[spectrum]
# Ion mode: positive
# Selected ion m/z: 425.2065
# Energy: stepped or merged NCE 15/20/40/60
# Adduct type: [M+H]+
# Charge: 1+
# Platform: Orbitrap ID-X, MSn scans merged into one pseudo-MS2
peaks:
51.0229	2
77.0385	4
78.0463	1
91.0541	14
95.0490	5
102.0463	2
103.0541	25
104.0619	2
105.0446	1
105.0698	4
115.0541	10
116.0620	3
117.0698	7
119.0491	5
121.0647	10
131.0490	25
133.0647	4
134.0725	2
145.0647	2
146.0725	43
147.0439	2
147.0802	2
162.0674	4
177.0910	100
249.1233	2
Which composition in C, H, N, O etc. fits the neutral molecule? C24H28N2O5. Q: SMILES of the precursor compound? COCCn1ccc2c(OCC(=O)NC3CCc4cc(OC)c(OC)cc43)cccc21. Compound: N-(5,6-dimethoxy-2,3-dihydro-1H-inden-1-yl)-2-{[1-(2-methoxyethyl)-1H-indol-4-yl]oxy}acetamide.
